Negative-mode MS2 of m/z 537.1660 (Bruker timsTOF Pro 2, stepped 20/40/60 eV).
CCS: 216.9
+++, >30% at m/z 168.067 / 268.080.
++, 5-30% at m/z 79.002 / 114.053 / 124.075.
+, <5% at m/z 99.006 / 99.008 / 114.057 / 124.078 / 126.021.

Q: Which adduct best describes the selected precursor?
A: [2M-H]-
Q: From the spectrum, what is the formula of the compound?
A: C10H14F3NO4
Q: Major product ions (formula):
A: 268.080 C10H13F3NO4-, 168.067 C8H10NO3-, 124.075 C7H10NO-
Q: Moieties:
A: carboxylic acid; amide; pyrrolidine; trifluoromethyl
Q: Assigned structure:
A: O=C(O)C1CCN(C(=O)CCOCC(F)(F)F)C1
